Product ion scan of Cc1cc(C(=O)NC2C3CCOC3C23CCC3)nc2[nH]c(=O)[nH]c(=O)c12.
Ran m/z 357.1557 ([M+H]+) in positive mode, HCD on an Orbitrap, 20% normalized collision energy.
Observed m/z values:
strong (>30%): 137.0958 [C9H13O+] 357.1556 [C18H21N4O4+]
medium (5-30%): 67.0539 [C5H7+] 91.0538 [C7H7+] 93.0694 [C7H9+] 107.0852 [C8H11+] 109.1009 [C8H13+] 119.0851 [C9H11+] 126.0912 [C7H12NO+] 154.1223 [C9H16NO+] 204.0403 [C9H6N3O3+] 279.0910
weak (<5%): 81.0695 [C6H9+] 95.0855 [C7H11+] 221.0673 [C9H9N4O3+]
